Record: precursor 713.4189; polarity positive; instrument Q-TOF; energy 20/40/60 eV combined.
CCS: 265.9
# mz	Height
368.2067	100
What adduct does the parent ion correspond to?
[2M+Na]+
What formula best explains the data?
C18H27N5O2
